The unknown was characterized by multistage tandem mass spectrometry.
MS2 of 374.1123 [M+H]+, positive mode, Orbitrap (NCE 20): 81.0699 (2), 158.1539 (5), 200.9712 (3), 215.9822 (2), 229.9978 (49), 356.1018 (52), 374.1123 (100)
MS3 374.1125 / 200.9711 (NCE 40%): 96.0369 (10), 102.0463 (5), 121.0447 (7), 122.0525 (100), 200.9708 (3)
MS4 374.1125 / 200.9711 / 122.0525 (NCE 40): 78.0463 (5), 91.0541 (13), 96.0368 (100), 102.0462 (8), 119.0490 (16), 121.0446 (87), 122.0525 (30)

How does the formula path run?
C17H26BrFNO2+, minus C9H19NO2 gives C8H7BrF+, minus Br gives C8H7F+
- What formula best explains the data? C17H25BrFNO2
- Any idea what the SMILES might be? OCC(CNCC(O)c1ccc(F)c(Br)c1)CC1CCCC1
